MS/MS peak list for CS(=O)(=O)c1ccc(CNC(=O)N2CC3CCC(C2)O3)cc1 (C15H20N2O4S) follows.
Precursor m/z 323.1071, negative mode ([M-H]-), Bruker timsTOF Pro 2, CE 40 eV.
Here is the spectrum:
78.9859 [0.04] [CH3O2S-] 84.0101 [0.05] 94.0666 [0.02] [C6H8N-] 112.0768 [0.07] [C6H10NO-] 118.0286 [0.03] 131.0374 [0.02] [C8H5NO-] 139.9946 [0.11] [C6H4O2S-] 147.0315 [0.03] 155.0166 [1.00] [C7H7O2S-] 165.9948 [0.04] 194.9996 [0.13] [C8H5NO3S-] 210.0249 [0.30] [C9H8NO3S-]
Ion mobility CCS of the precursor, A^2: 180.4
